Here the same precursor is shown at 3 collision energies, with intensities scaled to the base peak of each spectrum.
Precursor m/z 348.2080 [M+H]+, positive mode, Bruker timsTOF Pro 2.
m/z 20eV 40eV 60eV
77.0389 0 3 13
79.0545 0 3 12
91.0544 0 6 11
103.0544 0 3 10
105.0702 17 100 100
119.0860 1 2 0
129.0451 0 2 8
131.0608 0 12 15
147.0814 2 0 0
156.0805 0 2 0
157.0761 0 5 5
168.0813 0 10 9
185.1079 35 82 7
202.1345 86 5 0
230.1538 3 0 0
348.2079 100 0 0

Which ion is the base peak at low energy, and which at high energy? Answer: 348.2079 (C22H26N3O+) and 105.0702 (C8H9+), respectively.
Q: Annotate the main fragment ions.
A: 202.1345 C12H16N3+, 185.1079 C12H13N2+, 168.0813 C12H10N+, 131.0608 C8H7N2+, 105.0702 C8H9+, 103.0544 C8H7+, 91.0544 C7H7+, 79.0545 C6H7+
Q: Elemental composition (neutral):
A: C22H25N3O
Q: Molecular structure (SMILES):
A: CC(CC(=O)NC1CCN(c2ccccc2C#N)CC1)c1ccccc1
